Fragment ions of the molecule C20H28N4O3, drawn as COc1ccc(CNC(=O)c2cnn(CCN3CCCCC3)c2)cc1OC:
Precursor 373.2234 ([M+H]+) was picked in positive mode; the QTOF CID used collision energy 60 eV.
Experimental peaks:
112.1125:100 151.0757:76 107.0495:35 135.0451:11 84.0809:11 69.0699:9 91.0539:8 136.0517:6 106.0409:6 90.0461:5 79.0541:4 77.0387:4 105.0337:3 80.0615:3 118.0419:3 110.0969:3
